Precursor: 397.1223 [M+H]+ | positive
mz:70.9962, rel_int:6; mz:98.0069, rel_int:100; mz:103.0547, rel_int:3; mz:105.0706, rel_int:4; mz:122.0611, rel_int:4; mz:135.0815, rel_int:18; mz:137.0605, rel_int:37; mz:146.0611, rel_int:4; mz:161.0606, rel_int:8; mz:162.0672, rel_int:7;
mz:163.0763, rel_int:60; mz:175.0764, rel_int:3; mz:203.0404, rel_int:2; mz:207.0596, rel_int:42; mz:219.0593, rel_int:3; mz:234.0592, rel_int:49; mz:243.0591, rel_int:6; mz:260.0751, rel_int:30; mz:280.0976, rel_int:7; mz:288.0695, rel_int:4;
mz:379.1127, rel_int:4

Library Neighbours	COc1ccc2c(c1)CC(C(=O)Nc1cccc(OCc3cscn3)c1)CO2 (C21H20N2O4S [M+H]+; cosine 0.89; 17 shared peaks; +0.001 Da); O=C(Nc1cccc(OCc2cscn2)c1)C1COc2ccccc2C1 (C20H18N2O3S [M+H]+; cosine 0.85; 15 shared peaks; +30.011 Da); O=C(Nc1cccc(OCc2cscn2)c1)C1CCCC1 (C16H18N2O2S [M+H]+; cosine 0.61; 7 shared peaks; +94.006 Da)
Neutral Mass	396.1144
Candidate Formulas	C21H20N2O4S (+1.6 ppm), C15H25ClN2O6S (+7.2 ppm), C10H24Cl2F2N8S (-10.0 ppm); 183 CHNOPSFCl formulas within 10 ppm
Formula	C21H20N2O4S
Smiles	COc1ccc2c(c1)OCC(C(=O)Nc1cccc(OCc3cscn3)c1)C2
Instrument	Bruker timsTOF Pro 2
Collision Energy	40 eV
Ccs	189.7
